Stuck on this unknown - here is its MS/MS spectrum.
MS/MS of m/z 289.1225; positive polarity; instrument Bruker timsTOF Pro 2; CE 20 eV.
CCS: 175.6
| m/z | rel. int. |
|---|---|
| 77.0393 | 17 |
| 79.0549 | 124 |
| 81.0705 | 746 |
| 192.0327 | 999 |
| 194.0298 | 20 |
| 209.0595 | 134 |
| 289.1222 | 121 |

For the [M+H]+ case the neutral comes to 289.1225 - 1.0073 = 288.1152 Da.
Of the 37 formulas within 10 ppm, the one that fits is C15H17ClN4 (+3.6 ppm, RDBE 9).
Main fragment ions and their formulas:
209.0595 C9H10ClN4+, loss of C6H8
192.0327 C9H7ClN3+, loss of C6H11N
81.0705 C6H9+, loss of C9H9ClN4
79.0549 C6H7+, loss of C9H11ClN4
Candidate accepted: Clc1ccc(-n2ncc(CNC3CCC4CC43)n2)cc1, C15H17ClN4.
